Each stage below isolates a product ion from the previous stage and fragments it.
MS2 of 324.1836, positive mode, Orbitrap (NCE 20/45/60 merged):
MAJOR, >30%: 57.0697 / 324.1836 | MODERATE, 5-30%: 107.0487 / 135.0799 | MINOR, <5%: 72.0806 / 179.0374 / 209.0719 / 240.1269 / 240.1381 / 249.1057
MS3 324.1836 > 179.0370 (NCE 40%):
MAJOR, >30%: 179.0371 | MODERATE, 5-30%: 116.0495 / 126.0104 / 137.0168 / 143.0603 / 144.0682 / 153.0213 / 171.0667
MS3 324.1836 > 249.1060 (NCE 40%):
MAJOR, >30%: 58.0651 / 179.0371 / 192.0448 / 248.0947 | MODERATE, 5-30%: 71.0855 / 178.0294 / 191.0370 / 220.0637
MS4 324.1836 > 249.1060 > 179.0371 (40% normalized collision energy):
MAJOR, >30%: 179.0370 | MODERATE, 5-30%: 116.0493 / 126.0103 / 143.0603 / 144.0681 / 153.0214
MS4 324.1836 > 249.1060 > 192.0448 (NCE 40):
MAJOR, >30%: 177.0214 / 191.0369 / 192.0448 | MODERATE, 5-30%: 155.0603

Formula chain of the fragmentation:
C17H27ClN3O+ -(C8H19NO)-> C9H8ClN2+
1. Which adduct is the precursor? [M+H]+
2. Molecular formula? C17H26ClN3O
3. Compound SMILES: CCN1CCN(c2c(Cl)cccc2NC(=O)C(C)(C)C)CC1
